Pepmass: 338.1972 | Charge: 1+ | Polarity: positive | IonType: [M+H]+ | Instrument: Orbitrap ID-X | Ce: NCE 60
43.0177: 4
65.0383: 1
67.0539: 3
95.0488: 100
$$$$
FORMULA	C19H23N5O
NAME	1-({1-[(5-methylfuran-2-yl)methyl]-1H-1,2,3-triazol-4-yl}methyl)-4-phenylpiperazine
SMILES	Cc1ccc(Cn2cc(CN3CCN(c4ccccc4)CC3)nn2)o1
